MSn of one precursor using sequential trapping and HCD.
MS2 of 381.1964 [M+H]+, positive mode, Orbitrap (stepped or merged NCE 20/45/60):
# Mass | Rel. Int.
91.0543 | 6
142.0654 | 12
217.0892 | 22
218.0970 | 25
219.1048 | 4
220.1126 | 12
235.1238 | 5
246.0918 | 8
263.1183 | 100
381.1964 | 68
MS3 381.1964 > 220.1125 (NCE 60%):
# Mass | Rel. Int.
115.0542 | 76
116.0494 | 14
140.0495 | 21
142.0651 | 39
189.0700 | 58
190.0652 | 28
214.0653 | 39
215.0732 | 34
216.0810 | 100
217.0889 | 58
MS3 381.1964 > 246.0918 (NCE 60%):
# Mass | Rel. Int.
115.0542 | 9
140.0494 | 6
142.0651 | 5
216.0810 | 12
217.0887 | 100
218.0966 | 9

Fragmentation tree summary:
C26H25N2O+ -(C10H11NO)-> C16H14N+
C26H25N2O+ -(C9H13N)-> C17H12NO+
{"formula": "C26H24N2O", "class": "Organoheterocyclic compounds > Quinolines and derivatives > Phenylquinolines", "smiles": "CCC(NC(=O)c1c(C)c(-c2ccccc2)nc2ccccc12)c1ccccc1"}
